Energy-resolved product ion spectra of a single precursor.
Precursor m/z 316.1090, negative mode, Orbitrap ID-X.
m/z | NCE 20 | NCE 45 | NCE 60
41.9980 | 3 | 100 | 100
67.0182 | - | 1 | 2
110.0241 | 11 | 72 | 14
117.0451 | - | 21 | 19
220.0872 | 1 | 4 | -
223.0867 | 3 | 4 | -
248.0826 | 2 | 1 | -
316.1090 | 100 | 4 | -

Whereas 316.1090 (C19H14N3O2-) is the most intense fragment under gentle conditions, 41.9980 (CNO-) prevails under harsh ones.
{"adduct": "[M-H]-", "fragments": "117.0451 C7H5N2-; 110.0241 C5H4NO2-; 41.9980 CNO-", "formula": "C19H15N3O2", "smiles": "O=C(NC(c1ccccc1)c1nc2ccccc2[nH]1)c1ccco1"}
